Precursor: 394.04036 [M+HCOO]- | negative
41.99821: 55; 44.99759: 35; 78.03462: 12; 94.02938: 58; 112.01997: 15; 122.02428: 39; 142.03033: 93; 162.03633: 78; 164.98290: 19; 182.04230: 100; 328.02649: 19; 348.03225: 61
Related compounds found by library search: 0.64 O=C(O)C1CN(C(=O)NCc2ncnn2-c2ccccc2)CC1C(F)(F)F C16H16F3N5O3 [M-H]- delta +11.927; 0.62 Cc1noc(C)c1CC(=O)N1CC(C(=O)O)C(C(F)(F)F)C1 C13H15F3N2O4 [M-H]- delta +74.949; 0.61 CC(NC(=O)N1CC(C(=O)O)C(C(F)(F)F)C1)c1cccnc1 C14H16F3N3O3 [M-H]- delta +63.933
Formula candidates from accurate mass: C21H13Cl2N (-1.0 ppm), C14H14F3NO2S2 (+1.0 ppm), C9H18ClFN3O4PS (-1.9 ppm), C9H15ClF3N5S2 (+3.5 ppm), C19H11NO4S (+3.7 ppm); 60 CHNOPSFCl formulas within 5 ppm
Formula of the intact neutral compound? C14H14F3NO2S2
Loss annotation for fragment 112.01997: C10H12F2O3S2
Predicted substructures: amide; alcohol; thiophene; trifluoromethyl
Please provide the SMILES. O=C(CCC(F)(F)F)NCC(O)c1ccc(-c2ccsc2)s1
Instrument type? Orbitrap ID-X, MSn scans merged into one pseudo-MS2
Collision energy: merged NCE 15/20/40/60
